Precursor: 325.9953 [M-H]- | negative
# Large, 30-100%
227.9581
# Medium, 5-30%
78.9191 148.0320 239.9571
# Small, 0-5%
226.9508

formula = C12H11BrFN3O2
precursor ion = C12H10BrFN3O2-
fragments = 239.9571 C8H4BrFN3-; 227.9581 C7H4BrFN3-; 148.0320 C7H3FN3-; 78.9191 Br-
smiles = O=C(CC1COC1)Nc1nc2cc(Br)c(F)cc2[nH]1
instrument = Bruker timsTOF Pro 2
collision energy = 40 eV
ccs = 162.6
